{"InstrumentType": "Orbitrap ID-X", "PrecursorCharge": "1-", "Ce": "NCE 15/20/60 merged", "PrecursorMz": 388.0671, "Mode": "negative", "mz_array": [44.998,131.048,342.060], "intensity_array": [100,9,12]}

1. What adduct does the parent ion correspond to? [M+HCOO]-
2. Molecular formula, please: C17H18BrN3
3. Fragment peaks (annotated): 342.060 C17H17BrN3-
4. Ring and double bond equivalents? 10
5. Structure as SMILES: CCCn1c(CNc2ccc(Br)cc2)nc2ccccc21
